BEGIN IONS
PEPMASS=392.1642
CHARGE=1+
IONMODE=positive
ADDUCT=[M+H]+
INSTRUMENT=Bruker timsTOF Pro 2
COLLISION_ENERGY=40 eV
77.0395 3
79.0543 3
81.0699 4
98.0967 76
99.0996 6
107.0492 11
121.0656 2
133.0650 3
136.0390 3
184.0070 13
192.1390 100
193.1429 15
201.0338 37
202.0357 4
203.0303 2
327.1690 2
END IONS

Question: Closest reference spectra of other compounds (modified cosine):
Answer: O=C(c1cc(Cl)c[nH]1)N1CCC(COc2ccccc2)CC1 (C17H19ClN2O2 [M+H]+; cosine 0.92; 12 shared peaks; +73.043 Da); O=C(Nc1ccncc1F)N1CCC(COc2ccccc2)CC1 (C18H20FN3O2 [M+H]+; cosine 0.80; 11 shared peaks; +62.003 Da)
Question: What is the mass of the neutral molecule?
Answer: 391.1566
Question: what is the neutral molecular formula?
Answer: C19H25N3O4S
Question: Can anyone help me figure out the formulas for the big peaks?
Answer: 192.1390 C12H18NO+, 184.0070 C7H6NO3S+, 133.0650 C9H9O+, 107.0492 C7H7O+, 98.0967 C6H12N+, 81.0699 C6H9+, 79.0543 C6H7+
Question: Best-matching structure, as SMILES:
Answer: Cc1[nH]c(C(=O)N2CCC(COc3ccccc3)CC2)c(C)c1S(N)(=O)=O
